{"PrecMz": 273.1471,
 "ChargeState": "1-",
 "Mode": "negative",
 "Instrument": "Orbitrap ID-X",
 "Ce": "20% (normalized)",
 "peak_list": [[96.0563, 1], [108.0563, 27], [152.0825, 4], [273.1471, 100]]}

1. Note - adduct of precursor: [M-H]-
2. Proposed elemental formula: C13H18N6O
3. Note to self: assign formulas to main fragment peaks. 152.0825 C7H10N3O-; 108.0563 C5H6N3-
4. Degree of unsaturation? 8
5. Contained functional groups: methoxy, pyrimidine
6. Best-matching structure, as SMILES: COCc1nc(C)cc(N2CC(c3n[nH]c(C)n3)C2)n1
